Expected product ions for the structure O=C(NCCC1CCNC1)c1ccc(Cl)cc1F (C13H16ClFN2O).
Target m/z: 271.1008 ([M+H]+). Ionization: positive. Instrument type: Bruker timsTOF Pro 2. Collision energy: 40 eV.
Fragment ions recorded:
    98.0972,"14" (C6H12N+)
    128.9911,"9" (C6H3ClF+)
    156.9862,"100" (C7H3ClFO+)
